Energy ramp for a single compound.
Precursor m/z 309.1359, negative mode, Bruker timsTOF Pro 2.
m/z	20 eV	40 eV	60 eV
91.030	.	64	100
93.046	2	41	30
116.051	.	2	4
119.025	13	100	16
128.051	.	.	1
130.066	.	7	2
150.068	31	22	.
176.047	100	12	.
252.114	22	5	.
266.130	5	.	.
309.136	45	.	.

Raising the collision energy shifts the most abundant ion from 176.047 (C8H6N3O2-) to 91.030 (C5H3N2-).
Adduct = [M-H]-
Formula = C17H18N4O2
Smiles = CNC(=O)c1cccc(NC(=O)N2CCc3ccccc3C2)n1
